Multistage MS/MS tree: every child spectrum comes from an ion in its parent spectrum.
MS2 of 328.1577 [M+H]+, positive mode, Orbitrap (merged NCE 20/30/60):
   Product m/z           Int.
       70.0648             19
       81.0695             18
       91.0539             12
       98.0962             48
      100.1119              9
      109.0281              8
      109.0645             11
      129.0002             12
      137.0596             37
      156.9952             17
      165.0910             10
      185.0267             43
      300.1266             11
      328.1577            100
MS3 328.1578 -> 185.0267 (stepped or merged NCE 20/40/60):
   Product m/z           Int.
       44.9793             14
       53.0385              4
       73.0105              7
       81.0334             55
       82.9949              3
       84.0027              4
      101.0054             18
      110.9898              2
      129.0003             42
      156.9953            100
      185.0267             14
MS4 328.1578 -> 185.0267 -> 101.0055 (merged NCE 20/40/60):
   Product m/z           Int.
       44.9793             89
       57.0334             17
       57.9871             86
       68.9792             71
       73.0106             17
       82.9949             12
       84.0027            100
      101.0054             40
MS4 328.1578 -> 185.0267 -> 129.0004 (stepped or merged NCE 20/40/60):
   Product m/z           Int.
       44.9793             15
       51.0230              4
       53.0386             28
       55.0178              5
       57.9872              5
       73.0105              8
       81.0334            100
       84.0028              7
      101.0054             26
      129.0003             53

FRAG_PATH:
C16H26NO4S+ -(C8H17NO)-> C8H9O3S+ -(C3H4O)-> C5H5O2S+
1. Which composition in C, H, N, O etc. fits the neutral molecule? C16H25NO4S
2. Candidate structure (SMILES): CCOc1ccc(OCC)c(S(=O)(=O)N2CCCCCC2)c1
